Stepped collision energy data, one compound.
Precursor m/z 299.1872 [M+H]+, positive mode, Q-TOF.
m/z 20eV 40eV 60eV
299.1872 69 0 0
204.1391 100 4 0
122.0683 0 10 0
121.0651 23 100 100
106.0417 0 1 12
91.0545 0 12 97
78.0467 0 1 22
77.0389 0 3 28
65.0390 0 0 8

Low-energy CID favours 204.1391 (C13H18NO+), whereas high-energy CID favours 121.0651 (C8H9O+).
Fragments	204.1391 C13H18NO+, 121.0651 C8H9O+, 106.0417 C5H4N3+, 91.0545 C7H7+, 78.0467 C6H6+, 77.0389 C6H5+
Formula	C17H22N4O
Smiles	COc1cccc(CN2CCC(Nc3ncccn3)CC2)c1
